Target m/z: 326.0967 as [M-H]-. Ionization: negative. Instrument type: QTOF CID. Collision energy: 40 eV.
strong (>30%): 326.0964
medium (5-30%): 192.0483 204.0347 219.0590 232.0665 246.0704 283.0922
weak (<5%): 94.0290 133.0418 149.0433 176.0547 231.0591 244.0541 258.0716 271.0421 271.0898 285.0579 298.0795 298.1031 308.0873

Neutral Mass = 327.1041
Precursor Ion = C17H16N3O2S-
Fragments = 271.0421 C13H9N3O2S-, 246.0704 C12H12N3OS-, 232.0665 C12H12N2OS-, 219.0590 C11H11N2OS-, 94.0290 C5H4NO-
Formula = C17H17N3O2S
Rdbe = 11
Groups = pyridine; thiophene; pyrimidine
Smiles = O=c1[nH]c(Cn2ccccc2=O)nc2sc3c(c12)CCCCC3
